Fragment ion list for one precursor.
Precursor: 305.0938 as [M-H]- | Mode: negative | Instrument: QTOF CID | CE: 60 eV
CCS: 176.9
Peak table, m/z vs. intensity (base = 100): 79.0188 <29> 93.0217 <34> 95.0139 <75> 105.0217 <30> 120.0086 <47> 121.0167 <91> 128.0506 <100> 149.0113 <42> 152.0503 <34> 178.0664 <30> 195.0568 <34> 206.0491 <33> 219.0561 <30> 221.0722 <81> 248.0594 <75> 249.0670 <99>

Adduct [M-H]- -> M = 305.0938 + 1.0073 = 306.1011 Da
Within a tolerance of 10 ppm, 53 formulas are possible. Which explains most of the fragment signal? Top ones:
C9H16FN6O3P +1.7 ppm, 100%
C18H14N2O3 +2.1 ppm, 100%
C8H12F2N8O3 +3.4 ppm, 100%
C13H15ClN6O +4.9 ppm, 100%
C12H15N6O2P +5.4 ppm, 100%
Tie-break: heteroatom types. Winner C18H14N2O3 (+2.1 ppm, RDBE 13); runner-up C8H12F2N8O3 needs more element kinds.
Main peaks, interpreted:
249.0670 C15H9N2O2-, loss of C3H4O
248.0594 C15H8N2O2-, loss of C3H5O
128.0506 C9H6N-, loss of C9H7NO3
121.0167 C6H3NO2-, loss of C12H10NO
120.0086 C6H2NO2-, loss of C12H11NO
Observed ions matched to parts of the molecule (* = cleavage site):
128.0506 *c1ccc2ncccc2c1
Solution: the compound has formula C18H14N2O3 and SMILES O=C(Nc1ccc2c(c1)OCCO2)c1ccc2ncccc2c1.
